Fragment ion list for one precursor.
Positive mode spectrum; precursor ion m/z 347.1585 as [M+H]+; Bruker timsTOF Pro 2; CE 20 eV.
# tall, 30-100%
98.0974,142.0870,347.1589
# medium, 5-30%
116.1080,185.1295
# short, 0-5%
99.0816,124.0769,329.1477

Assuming [M+H]+, subtracting the adduct gives 347.1585 - 1.0073 = 346.1512 Da for the neutral.
66 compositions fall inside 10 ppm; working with C16H21F3N2O3 (+2.3 ppm; RDBE 6).
Working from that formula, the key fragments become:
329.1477 C16H20F3N2O2+, loss of water (H2O)
185.1295 C9H17N2O2+, loss of C7H5F3O
142.0870 C7H12NO2+, loss of C9H10F3NO
116.1080 C6H14NO+, loss of C10H8F3NO2
98.0974 C6H12N+, loss of C10H10F3NO3
Suggested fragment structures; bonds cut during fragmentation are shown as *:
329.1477 *C(C)C1CCN(C(=O)NCCOc2ccc(C(F)(F)F)cc2)C1
185.1295 *CCNC(=O)N1CCC(C(C)O)C1
142.0870 *C(=O)N1CCC(C(C)O)C1
116.1080 *N1CCC(C(C)O)C1
The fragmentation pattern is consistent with C1CC(C(C)O)CN1C(=O)NCCOc1ccc(C(F)(F)F)cc1, formula C16H21F3N2O3.
